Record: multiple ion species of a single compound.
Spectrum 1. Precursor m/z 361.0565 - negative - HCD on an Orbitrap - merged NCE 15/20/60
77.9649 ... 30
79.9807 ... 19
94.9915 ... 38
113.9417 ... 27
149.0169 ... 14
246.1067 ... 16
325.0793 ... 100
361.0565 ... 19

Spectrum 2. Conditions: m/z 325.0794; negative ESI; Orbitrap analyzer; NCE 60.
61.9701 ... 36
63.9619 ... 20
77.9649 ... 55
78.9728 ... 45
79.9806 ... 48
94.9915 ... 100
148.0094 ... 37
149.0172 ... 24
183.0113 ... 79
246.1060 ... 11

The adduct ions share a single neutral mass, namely 326.0871 from 361.0565 as [M+Cl]-; 326.0867 from 325.0794 as [M-H]-.
formula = C13H18N4O2S2
fragments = from the [M-H]- precursor, 148.0094 C7H4N2S-, 94.9915 H3N2O2S-, 79.9806 H2NO2S-, 78.9728 HNO2S-, 77.9649 NO2S-
smiles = NS(=O)(=O)NCC1CCCN(c2nc3ccccc3s2)C1
